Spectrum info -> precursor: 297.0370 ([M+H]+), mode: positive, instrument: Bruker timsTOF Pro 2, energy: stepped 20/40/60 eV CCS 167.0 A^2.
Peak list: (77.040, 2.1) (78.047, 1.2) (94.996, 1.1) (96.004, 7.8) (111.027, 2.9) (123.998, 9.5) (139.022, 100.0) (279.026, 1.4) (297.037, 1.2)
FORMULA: C12H12N2O3S2
SMILES: CCc1ccc(C(=O)NCc2nc(C(=O)O)cs2)s1
